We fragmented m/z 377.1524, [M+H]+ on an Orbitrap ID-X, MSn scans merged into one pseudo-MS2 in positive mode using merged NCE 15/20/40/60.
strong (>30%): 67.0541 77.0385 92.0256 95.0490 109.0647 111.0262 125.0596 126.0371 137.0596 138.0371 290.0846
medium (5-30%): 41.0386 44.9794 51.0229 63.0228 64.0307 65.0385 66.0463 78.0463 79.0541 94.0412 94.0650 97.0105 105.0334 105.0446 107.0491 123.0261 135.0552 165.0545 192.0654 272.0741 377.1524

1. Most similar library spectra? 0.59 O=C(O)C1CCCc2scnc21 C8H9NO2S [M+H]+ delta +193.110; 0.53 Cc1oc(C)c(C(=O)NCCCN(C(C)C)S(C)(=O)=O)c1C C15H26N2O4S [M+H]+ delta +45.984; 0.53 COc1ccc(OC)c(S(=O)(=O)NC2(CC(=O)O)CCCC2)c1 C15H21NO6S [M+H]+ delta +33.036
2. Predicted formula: C19H24N2O4S
3. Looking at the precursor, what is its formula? C19H25N2O4S+
4. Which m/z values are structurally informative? 77.0385 = phenyl
5. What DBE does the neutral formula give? 9
6. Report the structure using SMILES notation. COc1cccc(OCC(=O)NCC(c2cccs2)N2CCOCC2)c1
